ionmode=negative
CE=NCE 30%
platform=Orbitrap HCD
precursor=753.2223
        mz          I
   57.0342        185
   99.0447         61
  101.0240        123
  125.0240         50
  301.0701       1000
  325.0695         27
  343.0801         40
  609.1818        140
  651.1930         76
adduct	[M-H]-
neutral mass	754.2320
formula	C34H42O19
fragments	609.1818 C28H33O15-; 301.0701 C16H13O6-; 57.0342 C3H5O-
class	Phenylpropanoids and polyketides > Flavonoids > Flavonoid glycosides
groups	carboxylic acid; ester; ketone; phenol; alcohol; methoxy; glycoside
smiles	COc1cc(C2CC(=O)c3c(O)cc(OC4OC(COC(=O)CC(C)(O)CC(=O)O)C(O)C(O)C4OC4OC(C)C(O)C(O)C4O)cc3O2)ccc1O
